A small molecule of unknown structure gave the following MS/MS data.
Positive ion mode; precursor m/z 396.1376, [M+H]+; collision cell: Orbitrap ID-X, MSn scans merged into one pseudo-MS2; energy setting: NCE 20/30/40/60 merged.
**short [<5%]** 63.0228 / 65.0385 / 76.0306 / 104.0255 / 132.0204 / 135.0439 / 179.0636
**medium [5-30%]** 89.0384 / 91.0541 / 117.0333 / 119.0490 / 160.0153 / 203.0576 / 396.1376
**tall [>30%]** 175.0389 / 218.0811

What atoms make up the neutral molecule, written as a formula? C21H21N3O3S. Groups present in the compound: amide, methoxy, benzene ring, furan, thiophene, pyrazole. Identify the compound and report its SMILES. COc1cccc2cc(C(=O)NCCn3nc(C)c(-c4ccsc4)c3C)oc12.
